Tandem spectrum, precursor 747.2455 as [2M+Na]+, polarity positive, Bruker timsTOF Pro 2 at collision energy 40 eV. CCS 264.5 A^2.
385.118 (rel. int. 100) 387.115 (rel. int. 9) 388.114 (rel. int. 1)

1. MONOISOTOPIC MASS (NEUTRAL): 362.1276
2. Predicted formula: C16H21F3N2O2S
3. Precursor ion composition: C32H42F6N4NaO4S2+
